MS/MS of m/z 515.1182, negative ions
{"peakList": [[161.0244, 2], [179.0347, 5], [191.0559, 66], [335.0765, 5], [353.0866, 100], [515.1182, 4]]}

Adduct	[M-H]-
Candidate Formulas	C15H26Cl2N8O8 (+0.8 ppm), C21H23ClF6N2O4 (+0.8 ppm), C16H24Cl2F6N6O2 (+2.5 ppm), C25H24O12 (-2.5 ppm); 286 CHNOPSFCl formulas within 5 ppm
Formula	C25H24O12
Fragments	353.0866 C16H17O9-; 335.0765 C16H15O8-; 191.0559 C7H11O6-
Neutral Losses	C9H6O3 (a caffeoyl unit) to 353.0866
Class	Organic oxygen compounds > Organooxygen compounds > Alcohols and polyols
Np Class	Shikimates and Phenylpropanoids / Phenylpropanoids (C6-C3) / Cinnamic acids and derivatives
Groups	carboxylic acid; ester; phenol; alcohol; benzene ring
Name	Cynarin
Smiles	O=C(C=Cc1ccc(O)c(O)c1)OC1CC(OC(=O)C=Cc2ccc(O)c(O)c2)(C(=O)O)CC(O)C1O
Main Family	Asteraceae
Instrument	Orbitrap ID-X
Collision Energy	20% (normalized)
